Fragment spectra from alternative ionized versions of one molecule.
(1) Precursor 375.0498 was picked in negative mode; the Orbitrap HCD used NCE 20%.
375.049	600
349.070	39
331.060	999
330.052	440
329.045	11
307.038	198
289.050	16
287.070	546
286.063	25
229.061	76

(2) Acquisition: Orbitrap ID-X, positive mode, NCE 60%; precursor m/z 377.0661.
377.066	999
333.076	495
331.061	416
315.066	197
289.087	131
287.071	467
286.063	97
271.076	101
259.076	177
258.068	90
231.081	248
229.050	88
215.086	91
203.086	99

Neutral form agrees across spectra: 376.0571 from 375.0498 as [M-H]-; 376.0588 from 377.0661 as [M+H]+.
Formula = C21H12O7
Fragments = from the [M+H]+ precursor, 333.076 C20H13O5+; 331.061 C20H11O5+; 315.066 C20H11O4+; 287.071 C19H11O3+; 259.076 C18H11O2+
Smiles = O=C(O)c1ccc2c(c1)C(=O)OC21c2ccc(O)cc2Oc2cc(O)ccc21
Name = 5-Carboxyfluorescein
